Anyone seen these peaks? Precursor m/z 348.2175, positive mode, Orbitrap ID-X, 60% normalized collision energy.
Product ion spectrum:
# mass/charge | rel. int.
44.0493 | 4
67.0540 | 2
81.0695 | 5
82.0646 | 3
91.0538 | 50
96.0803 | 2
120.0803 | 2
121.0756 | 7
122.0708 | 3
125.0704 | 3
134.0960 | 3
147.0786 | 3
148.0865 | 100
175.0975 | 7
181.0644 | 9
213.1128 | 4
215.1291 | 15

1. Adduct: [M+H]+
2. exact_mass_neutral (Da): 347.2110
3. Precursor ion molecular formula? C21H26N5+
4. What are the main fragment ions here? 215.1291 C12H15N4+, 175.0975 C9H11N4+, 148.0865 C8H10N3+, 121.0756 C7H9N2+, 91.0538 C7H7+
5. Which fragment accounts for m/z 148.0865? C8H10N3+
6. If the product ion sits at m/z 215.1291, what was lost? C9H11N
7. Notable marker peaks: 91.0538 = benzyl/tropylium
8. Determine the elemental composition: C21H25N5
9. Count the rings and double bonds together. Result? 12
10. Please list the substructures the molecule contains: tertiary amine; benzene ring; pyrrolidine; pyrazole; pyrimidine
11. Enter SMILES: Cc1cc(N2CC3CN(Cc4ccccc4)CC3C2)n2nc(C)cc2n1
